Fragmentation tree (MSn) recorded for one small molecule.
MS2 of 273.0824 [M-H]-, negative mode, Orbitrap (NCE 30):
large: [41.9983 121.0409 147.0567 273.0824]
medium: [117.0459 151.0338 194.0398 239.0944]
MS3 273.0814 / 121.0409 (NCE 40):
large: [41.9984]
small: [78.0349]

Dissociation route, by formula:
C13H13N4OS-, minus C7H8N2S gives C6H5N2O-
Formula: C13H14N4OS
Smiles: Nc1nc2c(s1)CC(NC(=O)c1ccncc1)CC2
